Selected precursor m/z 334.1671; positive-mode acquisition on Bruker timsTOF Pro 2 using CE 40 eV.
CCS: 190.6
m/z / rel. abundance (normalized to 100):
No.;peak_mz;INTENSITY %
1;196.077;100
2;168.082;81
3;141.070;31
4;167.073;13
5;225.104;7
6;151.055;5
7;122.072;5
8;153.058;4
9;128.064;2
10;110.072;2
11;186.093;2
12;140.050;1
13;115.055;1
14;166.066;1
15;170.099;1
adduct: [M+H]+
formula: C19H19N5O
smiles: Cc1nc(-c2ccccc2)ccc1C(=O)NCc1nnc2n1CCC2
